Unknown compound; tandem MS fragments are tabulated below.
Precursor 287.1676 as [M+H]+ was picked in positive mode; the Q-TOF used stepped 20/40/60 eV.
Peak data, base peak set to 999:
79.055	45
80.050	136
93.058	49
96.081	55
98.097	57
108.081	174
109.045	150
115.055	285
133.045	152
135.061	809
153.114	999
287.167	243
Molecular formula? C16H19FN4
Annotation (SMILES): Fc1cccc2c1CCC2n1cc(C2CCCNC2)nn1
